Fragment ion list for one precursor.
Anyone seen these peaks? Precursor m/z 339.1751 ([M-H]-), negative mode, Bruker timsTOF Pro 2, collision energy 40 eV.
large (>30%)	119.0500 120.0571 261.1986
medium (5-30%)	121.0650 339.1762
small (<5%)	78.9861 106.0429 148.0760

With [M-H]- as the ion type, we get M = 339.1751 + 1.0073 = 340.1824.
At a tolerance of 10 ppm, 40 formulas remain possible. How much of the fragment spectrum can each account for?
C17H28N2O3S +0.9 ppm, 100%
C13H27F2N4O2P -4.7 ppm, 71%
C14H27ClF2N4O -5.2 ppm, 62%
C12H26F2N6OS -9.7 ppm, 69%
Preferred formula C17H28N2O3S -- +0.9 ppm, RDBE 5, strongest fragment support.
Reading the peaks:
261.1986 C16H25N2O-, loss of CH2O2S
121.0650 C8H9O-, loss of C9H18N2O2S
120.0571 C8H8O-, loss of C9H19N2O2S
119.0500 C8H7O-, loss of C9H20N2O2S
78.9861 CH3O2S-, loss of C16H24N2O
Rough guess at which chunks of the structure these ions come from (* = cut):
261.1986 *N1CCCC(CN(CC)C(C)c2cccc(O)c2)C1
121.0650 *C(C)c1cccc(O)c1
120.0571 *C(C)c1cccc(O)c1
119.0500 *C(C)c1cccc(O)c1
Compound: 3-(1-{ethyl[(1-methanesulfonylpiperidin-3-yl)methyl]amino}ethyl)phenol. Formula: C17H28N2O3S. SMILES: CCN(CC1CCCN(S(C)(=O)=O)C1)C(C)c1cccc(O)c1.
